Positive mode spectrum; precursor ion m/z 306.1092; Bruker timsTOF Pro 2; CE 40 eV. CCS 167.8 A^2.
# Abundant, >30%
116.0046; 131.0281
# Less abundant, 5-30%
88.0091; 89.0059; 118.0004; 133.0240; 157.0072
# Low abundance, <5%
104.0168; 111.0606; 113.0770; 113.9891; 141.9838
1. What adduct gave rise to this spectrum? [M+H]+
2. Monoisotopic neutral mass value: 305.1010
3. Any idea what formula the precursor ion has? C12H18F2N3O2S+
4. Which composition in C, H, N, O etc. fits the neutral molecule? C12H17F2N3O2S
5. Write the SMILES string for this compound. COc1cnc(NC(=O)NCCC2CCC(F)(F)C2)s1
